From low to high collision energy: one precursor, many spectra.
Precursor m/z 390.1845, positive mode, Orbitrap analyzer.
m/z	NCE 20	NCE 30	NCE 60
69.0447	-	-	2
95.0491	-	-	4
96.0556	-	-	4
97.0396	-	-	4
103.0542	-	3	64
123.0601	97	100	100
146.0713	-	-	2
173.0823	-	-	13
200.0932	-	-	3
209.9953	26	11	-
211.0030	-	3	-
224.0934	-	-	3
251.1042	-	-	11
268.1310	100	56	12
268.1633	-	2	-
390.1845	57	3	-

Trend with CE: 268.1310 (C13H14N7+) dominant early, 123.0601 (C8H8F+) dominant late.
adduct: [M+H]+
fragments: 268.1310 C13H14N7+, 251.1042 C13H11N6+, 173.0823 C9H9N4+, 123.0601 C8H8F+, 103.0542 C8H7+
formula: C21H20FN7
smiles: CC(Nc1cc(-c2cnn(C)c2)cc(Nc2cnccn2)n1)c1ccc(F)cc1
name: ilginatinib
